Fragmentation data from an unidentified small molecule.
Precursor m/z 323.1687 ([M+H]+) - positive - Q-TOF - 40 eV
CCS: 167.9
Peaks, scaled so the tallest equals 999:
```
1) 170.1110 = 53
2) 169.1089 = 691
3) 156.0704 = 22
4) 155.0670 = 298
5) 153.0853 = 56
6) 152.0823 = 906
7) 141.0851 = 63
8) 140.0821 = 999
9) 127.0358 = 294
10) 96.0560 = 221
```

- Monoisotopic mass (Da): 322.1605
- Formula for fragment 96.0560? C4H6N3+
- Neutral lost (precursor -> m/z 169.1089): C9H8F2
- Provide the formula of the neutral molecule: C16H20F2N4O
- Index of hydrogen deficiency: 8
- Enter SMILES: C(C)(C)(NCc1nnc2n1CCOCC2)c1ccc(F)c(F)c1
